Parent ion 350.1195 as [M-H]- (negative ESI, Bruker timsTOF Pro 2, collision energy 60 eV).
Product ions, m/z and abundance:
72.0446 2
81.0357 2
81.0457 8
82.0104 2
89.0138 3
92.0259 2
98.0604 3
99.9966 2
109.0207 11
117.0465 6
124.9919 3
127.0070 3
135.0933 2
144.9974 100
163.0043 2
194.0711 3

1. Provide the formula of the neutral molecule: C16H19ClFN5O
2. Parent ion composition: C16H18ClFN5O-
3. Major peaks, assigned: 144.9974 C5H3ClFN2-; 109.0207 C5H2FN2-; 89.0138 C5HN2-; 81.0457 C4H5N2-
4. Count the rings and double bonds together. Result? 9
5. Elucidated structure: c1nn(C)cc1C1C(CNc2ncc(Cl)cc2F)CCC(=O)N1C
